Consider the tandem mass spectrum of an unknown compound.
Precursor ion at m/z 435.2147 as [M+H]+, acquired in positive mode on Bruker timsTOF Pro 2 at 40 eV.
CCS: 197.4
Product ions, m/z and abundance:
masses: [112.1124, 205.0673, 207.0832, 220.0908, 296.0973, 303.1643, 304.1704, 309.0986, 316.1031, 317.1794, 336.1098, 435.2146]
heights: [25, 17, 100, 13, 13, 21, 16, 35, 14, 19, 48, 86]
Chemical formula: C21H28F2N6S. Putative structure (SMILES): Cc1sc2nc(CN3CCC(C)CC3)nc(N(C)Cc3nccn3C(F)F)c2c1C.
